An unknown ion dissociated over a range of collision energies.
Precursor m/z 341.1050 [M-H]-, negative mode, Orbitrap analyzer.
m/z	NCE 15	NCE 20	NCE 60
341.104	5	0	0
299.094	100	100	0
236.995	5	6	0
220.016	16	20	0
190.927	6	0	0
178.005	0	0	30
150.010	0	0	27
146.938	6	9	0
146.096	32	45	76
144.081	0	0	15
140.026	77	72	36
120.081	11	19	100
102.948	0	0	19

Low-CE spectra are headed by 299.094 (C17H16ClN2O-); high-CE spectra are headed by 120.081 (C8H10N-).
Product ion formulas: 299.094 C17H16ClN2O-; 220.016 C11H7ClNO2-; 178.005 C9H5ClNO-; 150.010 C8H5ClN-; 146.096 C10H12N-; 144.081 C10H10N-; 140.026 C7H7ClN-; 120.081 C8H10N-. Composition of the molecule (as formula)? C19H19ClN2O2. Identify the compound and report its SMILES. CCc1ccc(NC2CC(=O)N(c3ccc(Cl)cc3C)C2=O)cc1. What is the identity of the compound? 1-(4-chloro-2-methylphenyl)-3-(4-ethylanilino)-2,5-pyrrolidinedione.
